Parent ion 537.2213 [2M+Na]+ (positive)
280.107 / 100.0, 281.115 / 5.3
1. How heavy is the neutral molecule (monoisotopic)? 257.1164
2. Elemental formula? C14H15N3O2
3. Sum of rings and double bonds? 9
4. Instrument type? Bruker timsTOF Pro 2
5. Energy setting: 40 eV
6. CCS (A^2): 236.6
